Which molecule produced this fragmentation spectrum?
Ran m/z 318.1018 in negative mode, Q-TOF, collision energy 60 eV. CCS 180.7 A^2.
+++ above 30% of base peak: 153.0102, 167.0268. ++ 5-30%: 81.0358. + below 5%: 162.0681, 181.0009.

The [M-H]- assignment implies a neutral mass of 318.1018 + 1.0073 = 319.1091 Da.
At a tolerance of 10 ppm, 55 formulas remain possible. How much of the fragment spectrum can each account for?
C13H21NO6S +0.4 ppm, 100%
C11H15F2N5O4 -0.4 ppm, 100%
C16H18ClN3O2 +1.0 ppm, 99%
C14H17N5O2S -3.8 ppm, 100%
Equally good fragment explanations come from C16H18ClN3O2 and C13H21NO6S. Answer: C16H18ClN3O2, with +1.0 ppm error and RDBE 9.
MS2 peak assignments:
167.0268 C9H8ClO-, loss of C7H9N3O
162.0681 C8H8N3O-, loss of C8H9ClO
Substructure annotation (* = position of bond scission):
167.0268 *C1COc2ccc(Cl)cc2C1
162.0681 *C(*)C(=O)Nc1cn(C)nc1CC
Identity: 6-chloro-N-(3-ethyl-1-methyl-1H-pyrazol-4-yl)-3,4-dihydro-2H-1-benzopyran-3-carboxamide, C16H18ClN3O2, structure CCc1nn(C)cc1NC(=O)C1COc2ccc(Cl)cc2C1.
